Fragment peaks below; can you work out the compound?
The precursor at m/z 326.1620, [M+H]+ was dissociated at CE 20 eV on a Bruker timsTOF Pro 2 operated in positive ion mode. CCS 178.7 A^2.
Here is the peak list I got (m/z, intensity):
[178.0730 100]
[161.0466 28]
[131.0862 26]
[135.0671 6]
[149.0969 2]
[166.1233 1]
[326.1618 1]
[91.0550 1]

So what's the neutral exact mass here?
325.1539
Best-matching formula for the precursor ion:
C17H20N5O2+
What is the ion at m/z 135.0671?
C6H7N4+
Neutral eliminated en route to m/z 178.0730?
C10H12O
Based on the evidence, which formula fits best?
C17H19N5O2
Functional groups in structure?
alcohol; urea; benzene ring; pyridine
Report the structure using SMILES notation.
O=C(Nc1nc2ccccn2n1)NC(CCCO)c1ccccc1
